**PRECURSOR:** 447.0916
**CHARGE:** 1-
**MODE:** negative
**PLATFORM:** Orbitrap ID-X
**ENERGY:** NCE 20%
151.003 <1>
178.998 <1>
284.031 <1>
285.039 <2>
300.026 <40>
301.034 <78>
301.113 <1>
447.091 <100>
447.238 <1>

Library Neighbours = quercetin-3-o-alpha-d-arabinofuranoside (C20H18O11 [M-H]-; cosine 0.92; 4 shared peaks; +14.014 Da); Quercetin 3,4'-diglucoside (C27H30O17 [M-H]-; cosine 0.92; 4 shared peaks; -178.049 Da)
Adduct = [M-H]-
Candidate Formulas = C17H21F5O6S (+2.2 ppm), C15H18F2N6O6S (+2.7 ppm), C16H27Cl2FN2O5S (-2.9 ppm), C20H27Cl2O5P (+3.5 ppm), C21H20O11 (-3.8 ppm); 176 CHNOPSFCl formulas within 5 ppm
Formula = C21H20O11
Precursor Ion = C21H19O11-
Fragments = 301.034 C15H9O7-, 300.026 C15H8O7-
Rdbe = 12
Np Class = Shikimates and Phenylpropanoids; Flavonoids
Name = quercitrin
Smiles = CC1OC(Oc2c(-c3ccc(O)c(O)c3)oc3cc(O)cc(O)c3c2=O)C(O)C(O)C1O
Reported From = Hypericum perforatum, Malus pumila and others
